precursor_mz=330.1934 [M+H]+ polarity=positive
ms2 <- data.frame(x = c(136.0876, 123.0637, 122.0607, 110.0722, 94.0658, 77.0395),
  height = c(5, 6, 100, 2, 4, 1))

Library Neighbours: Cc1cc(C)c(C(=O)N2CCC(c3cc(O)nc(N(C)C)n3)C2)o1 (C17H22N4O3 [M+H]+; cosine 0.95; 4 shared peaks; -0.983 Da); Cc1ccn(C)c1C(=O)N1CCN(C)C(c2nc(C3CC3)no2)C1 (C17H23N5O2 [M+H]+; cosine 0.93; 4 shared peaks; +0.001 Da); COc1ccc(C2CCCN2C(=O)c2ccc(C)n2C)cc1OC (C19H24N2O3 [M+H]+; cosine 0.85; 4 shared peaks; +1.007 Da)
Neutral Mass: 329.1852
Candidate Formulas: C11H29Cl2N7 (-0.1 ppm), C17H23N5O2 (+2.9 ppm), C17H31NOS2 (+4.3 ppm), C14H29F2NO3S (+7.6 ppm), C22H23N3 (-9.3 ppm); 25 CHNOPSFCl formulas within 10 ppm
Formula: C17H23N5O2
Rdbe: 9
Smiles: COC1CC(c2nnc3n2CCC3)N(C(=O)c2c(C)ccn2C)C1
Instrument: Bruker timsTOF Pro 2
Collision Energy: 40 eV
Ccs: 178.2
